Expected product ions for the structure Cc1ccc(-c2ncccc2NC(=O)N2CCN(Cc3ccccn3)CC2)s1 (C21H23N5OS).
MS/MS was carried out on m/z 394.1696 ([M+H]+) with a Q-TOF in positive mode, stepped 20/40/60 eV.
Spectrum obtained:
92.050 4 C6H6N+
99.092 4 C5H11N2+
135.093 9 C8H11N2+
155.062 2
178.135 75 C10H16N3+
184.064 3
198.026 2 C11H6N2S+
199.034 19 C11H7N2S+
202.021 3
217.043 100 C11H9N2OS+
